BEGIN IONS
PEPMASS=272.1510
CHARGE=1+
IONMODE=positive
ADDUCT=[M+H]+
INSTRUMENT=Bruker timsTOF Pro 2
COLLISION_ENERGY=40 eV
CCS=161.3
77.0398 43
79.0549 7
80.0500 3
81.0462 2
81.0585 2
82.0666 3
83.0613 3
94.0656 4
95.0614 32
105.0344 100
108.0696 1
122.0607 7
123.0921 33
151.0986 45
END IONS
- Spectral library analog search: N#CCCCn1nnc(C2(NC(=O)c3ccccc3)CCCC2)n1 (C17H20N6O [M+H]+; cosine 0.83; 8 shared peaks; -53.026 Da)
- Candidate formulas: C14H17N5O (+1.5 ppm), C13H21NO5 (+6.5 ppm), C8H22ClN5O3 (+9.6 ppm); 14 CHNOPSFCl formulas within 10 ppm
- What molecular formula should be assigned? C14H17N5O
- What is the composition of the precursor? C14H18N5O+
- Peaks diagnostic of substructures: 105.0344 = benzoyl; 77.0398 = phenyl
- What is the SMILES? Cn1nnc(C2(NC(=O)c3ccccc3)CCCC2)n1
